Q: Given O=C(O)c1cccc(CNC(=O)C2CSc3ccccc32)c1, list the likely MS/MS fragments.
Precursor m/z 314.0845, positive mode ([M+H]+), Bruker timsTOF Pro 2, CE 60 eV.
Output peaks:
abundant (over 30%):
91.055 [C7H7+],135.027 [C8H7S+],135.044 [C8H7O2+]
less abundant (5 to 30%):
77.039 [C6H5+],107.050 [C7H7O+],79.055 [C6H7+],89.039 [C7H5+]
low abundance (up to 5%):
134.019 [C8H6S+]
CCS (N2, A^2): 172.8
